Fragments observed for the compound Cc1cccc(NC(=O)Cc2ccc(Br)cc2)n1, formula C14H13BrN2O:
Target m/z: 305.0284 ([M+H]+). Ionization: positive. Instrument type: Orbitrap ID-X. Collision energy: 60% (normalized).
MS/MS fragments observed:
<mz>109.076 168.965 110.060 92.049 65.038 208.099</mz>
<ab>1.00 0.50 0.32 0.17 0.08 0.03</ab>
